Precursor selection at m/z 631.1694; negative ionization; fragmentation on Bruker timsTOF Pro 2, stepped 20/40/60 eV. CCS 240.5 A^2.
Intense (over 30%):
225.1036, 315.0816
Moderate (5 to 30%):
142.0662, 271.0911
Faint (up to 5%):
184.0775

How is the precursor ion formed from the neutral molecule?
[2M-H]-
Chemical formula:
C16H16N2O3S
Exercise: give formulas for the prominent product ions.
271.0911 C15H15N2OS-, 225.1036 C14H13N2O-, 142.0662 C10H8N-
Structure, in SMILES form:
Cc1cc(C(=O)NC2(C(=O)O)CCSC2)c2ccccc2n1
